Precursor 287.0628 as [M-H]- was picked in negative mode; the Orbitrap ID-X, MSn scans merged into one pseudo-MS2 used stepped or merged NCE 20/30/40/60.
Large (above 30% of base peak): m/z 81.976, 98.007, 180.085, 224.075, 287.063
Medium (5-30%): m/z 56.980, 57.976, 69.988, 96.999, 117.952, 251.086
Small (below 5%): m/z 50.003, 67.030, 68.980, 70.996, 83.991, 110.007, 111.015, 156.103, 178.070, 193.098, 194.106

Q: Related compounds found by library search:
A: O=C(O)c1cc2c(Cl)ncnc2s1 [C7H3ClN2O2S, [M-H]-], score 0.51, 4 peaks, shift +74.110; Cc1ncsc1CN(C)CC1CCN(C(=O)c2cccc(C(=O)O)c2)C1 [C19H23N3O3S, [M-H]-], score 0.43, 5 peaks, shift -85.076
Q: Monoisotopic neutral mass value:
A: 288.0699
Q: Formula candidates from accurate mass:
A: C12H17ClN2O2S (+0.5 ppm), C9H12N4O7 (-1.8 ppm), C8H16O11 (+2.8 ppm), C21H8N2 (+4.6 ppm); 26 CHNOPSFCl formulas within 5 ppm
Q: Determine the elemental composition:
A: C12H17ClN2O2S
Q: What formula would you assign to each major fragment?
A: 251.086 C12H15N2O2S-, 224.075 C11H14NO2S-, 98.007 C4H4NS-, 96.999 C4H3NS-, 81.976 C3NS-
Q: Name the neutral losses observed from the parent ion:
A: ClH (hydrogen chloride) to 251.086
Q: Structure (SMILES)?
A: CCC1(C(=O)O)CCN(Cc2ncc(Cl)s2)CC1
Q: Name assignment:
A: 1-[(5-chloro-1,3-thiazol-2-yl)methyl]-4-ethylpiperidine-4-carboxylic acid
